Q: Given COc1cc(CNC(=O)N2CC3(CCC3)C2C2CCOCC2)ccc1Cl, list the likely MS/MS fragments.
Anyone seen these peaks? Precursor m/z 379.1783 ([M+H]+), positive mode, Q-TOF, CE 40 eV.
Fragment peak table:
79.055/91 83.050/98 91.055/112 93.070/168 105.070/85 121.102/98 155.026/999 182.155/95
Collision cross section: 195.2
